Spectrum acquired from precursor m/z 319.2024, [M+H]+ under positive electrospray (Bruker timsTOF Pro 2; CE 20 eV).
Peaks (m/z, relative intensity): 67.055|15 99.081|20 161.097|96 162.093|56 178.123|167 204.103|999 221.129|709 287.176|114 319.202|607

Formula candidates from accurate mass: C18H26N2O3 (+2.5 ppm), C16H28F2N2S (+3.1 ppm), C18H29ClF2 (+8.0 ppm), C13H24F2N6O (-8.9 ppm); 17 CHNOPSFCl formulas within 10 ppm
Best-fit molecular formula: C18H26N2O3
Identify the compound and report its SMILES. COCC(NC(=O)N1CCc2cccc(OC)c2CC1)C1CC1
